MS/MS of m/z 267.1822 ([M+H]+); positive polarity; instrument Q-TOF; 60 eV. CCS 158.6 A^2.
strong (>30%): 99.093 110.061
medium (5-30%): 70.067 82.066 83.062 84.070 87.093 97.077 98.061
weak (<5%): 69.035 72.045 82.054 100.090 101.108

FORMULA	C13H22N4O2
RDBE	5
SMILES	CNCC(=O)N1CCN(Cc2nc(C)c(C)o2)CC1
